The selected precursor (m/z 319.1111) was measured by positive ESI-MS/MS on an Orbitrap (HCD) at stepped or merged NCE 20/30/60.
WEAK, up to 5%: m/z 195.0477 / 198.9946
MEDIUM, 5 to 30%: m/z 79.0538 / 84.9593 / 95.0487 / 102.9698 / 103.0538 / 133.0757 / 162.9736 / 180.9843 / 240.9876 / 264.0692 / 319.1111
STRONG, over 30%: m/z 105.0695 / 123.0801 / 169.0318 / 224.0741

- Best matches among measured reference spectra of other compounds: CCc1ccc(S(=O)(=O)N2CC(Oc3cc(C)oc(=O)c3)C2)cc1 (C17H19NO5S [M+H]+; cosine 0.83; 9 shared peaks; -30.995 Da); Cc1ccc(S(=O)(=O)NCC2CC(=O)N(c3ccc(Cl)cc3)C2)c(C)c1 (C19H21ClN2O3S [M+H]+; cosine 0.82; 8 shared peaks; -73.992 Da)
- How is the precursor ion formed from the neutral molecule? [M+H]+
- Write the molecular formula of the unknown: C16H18N2O3S
- What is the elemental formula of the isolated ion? C16H19N2O3S+
- Structure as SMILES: Cn1cccc(C(=O)NCC2(O)CCCc3sccc32)c1=O
